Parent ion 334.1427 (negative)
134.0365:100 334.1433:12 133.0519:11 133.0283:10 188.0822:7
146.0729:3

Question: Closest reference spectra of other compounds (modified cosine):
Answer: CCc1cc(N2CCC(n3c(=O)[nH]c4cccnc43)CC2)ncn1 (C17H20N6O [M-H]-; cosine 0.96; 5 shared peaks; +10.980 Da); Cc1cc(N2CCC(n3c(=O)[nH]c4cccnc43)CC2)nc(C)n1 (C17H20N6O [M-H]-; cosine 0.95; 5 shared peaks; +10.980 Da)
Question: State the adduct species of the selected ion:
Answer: [M-H]-
Question: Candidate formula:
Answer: C17H17N7O
Question: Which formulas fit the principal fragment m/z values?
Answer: 188.0822 C10H10N3O-; 134.0365 C6H4N3O-; 133.0519 C6H5N4-
Question: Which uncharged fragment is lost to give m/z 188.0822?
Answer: C7H6N4
Question: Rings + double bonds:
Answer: 13
Question: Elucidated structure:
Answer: C1(n2c(=O)[nH]c3cccnc32)CCN(c2ncnc3[nH]ccc23)CC1
Question: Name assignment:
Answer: 3-(1-{7H-pyrrolo[2,3-d]pyrimidin-4-yl}piperidin-4-yl)-1H,2H,3H-imidazo[4,5-b]pyridin-2-one
Question: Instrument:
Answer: Bruker timsTOF Pro 2
Question: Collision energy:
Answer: 40 eV
Question: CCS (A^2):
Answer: 185.8
